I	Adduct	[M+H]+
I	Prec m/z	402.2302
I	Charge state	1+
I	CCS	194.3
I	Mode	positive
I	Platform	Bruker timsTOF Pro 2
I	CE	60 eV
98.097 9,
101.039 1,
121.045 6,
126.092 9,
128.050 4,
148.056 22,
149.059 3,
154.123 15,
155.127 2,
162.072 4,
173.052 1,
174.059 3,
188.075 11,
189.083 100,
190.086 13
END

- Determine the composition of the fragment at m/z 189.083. C11H10FN2+
- Loss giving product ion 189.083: C10H19N3O2
- Top-ranked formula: C21H28FN5O2
- Present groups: lactam, urea, benzene ring, imidazole, aryl fluoride
- Name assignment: 3-[(3-fluorophenyl)(1-methyl-1H-imidazol-2-yl)methyl]-1-[3-(2-oxoazepan-1-yl)propyl]urea
- Structure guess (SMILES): Cn1ccnc1C(NC(=O)NCCCN1CCCCCC1=O)c1cccc(F)c1
